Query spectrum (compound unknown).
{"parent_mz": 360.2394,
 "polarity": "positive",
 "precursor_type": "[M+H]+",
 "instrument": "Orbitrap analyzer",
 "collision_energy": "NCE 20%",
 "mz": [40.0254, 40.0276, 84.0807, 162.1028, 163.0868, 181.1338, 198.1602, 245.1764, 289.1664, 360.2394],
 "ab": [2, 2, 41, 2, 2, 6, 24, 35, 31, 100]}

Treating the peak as [M+H]+ leaves a neutral of 360.2394 - 1.0073 = 359.2321 Da.
Candidates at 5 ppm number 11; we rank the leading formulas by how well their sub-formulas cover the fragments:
C19H29N5O2 0.0 ppm, 97%
C10H31FN9O2P -0.3 ppm, 74%
C17H34N3O3P -4.6 ppm, 70%
C14H30ClN9 +2.4 ppm, 51%
C19H37NOS2 +1.3 ppm, 50%
Fragment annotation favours C19H29N5O2, with a 0.0 ppm error and RDBE of 8.
Observed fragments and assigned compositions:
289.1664 C15H21N4O2+, loss of pyrrolidine (C4H9N)
245.1764 C14H21N4+, loss of C5H9NO2
198.1602 C10H20N3O+, loss of C9H10N2O
181.1338 C10H17N2O+, loss of C9H13N3O
84.0807 C5H10N+, loss of C14H20N4O2; tetrahydropyridinium (piperidine type)
Our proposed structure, C1CCC(NC(=O)Cc2n[nH]c3c2CCCC3)CN1C(=O)N1CCCC1, matches the formula C19H29N5O2.
